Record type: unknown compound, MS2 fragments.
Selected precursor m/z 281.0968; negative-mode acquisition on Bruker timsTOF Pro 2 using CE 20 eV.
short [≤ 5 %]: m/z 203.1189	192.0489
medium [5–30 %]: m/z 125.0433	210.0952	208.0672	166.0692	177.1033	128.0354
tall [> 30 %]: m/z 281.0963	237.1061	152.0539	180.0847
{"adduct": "[M-H]-", "formula": "C13H18N2O3S", "smiles": "CC(C(=O)O)N(C)C(=O)c1scnc1C1CCCC1"}
